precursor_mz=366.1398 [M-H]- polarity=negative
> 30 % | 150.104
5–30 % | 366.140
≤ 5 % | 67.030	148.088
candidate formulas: C19H21N5OS (+1.1 ppm), C16H19F6N3 (-3.4 ppm), C15H23F2NO7 (+7.7 ppm), C17H31Cl2NOS (-8.9 ppm), C14H19ClFN9 (+9.5 ppm); 72 CHNOPSFCl formulas within 10 ppm
formula: C19H21N5OS
fragments: 150.104 C8H12N3-
smiles: O=C(NCc1csc(-c2ccccc2)n1)N1CCCCC1c1cc[nH]n1
name: N-[(2-phenyl-1,3-thiazol-4-yl)methyl]-2-(1H-pyrazol-3-yl)piperidine-1-carboxamide
instrument: Bruker timsTOF Pro 2
collision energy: 20/40/60 eV combined
ccs: 203.6
